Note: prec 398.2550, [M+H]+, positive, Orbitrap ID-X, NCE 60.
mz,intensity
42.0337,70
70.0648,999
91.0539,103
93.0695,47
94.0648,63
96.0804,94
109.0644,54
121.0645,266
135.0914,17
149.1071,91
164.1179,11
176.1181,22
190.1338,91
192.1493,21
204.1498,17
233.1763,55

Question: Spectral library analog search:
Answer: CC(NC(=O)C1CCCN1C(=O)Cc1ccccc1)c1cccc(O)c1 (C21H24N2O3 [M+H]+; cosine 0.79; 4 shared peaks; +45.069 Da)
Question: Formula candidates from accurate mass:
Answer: C22H31N5O2 (-0.1 ppm), C18H36FNO7 (+0.4 ppm), C19H40FNO2S2 (-1.8 ppm), C16H37Cl2N7 (-2.6 ppm), C15H36FN7S2 (+4.9 ppm); 18 CHNOPSFCl formulas within 5 ppm
Question: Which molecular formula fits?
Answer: C22H31N5O2
Question: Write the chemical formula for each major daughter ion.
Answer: 190.1338 C11H16N3+, 121.0645 C8H9O+, 96.0804 C6H10N+, 91.0539 C7H7+, 70.0648 C4H8N+
Question: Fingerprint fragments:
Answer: 91.0539 = benzyl/tropylium
Question: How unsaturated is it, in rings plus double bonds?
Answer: 10
Question: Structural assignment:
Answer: COc1ccccc1CNC(=O)CN1CCC(c2nc(C)n3c2CNCC3)CC1
